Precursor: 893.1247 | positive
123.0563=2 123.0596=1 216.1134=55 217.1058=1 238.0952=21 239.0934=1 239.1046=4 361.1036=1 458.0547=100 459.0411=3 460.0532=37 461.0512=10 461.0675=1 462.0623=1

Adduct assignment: [2M+Na]+
Mass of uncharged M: 435.0656
Provide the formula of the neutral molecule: C19H18ClN3O5S
Assigned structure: Cc1c(N(C)S(=O)(=O)c2ccc(Cl)c(C(=O)O)c2)c(=O)n(-c2ccccc2)n1C
Which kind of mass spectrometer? Bruker timsTOF Pro 2
Energy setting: stepped 20/40/60 eV
CCS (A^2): 272.1
